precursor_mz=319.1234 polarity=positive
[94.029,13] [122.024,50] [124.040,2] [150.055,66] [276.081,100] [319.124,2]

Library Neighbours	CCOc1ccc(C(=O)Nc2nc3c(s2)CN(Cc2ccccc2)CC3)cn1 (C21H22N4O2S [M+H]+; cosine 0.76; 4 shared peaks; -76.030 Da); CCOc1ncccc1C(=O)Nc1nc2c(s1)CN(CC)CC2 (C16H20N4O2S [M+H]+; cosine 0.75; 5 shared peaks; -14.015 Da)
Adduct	[M+H]+
Formula	C15H18N4O2S
Rdbe	9
Smiles	CCOc1ncccc1C(=O)Nc1nc2c(s1)CN(C)CC2
Name	2-ethoxy-N-{5-methyl-4H,5H,6H,7H-[1,3]thiazolo[5,4-c]pyridin-2-yl}pyridine-3-carboxamide
Instrument	Bruker timsTOF Pro 2
Collision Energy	stepped 20/40/60 eV
Ccs	180.7
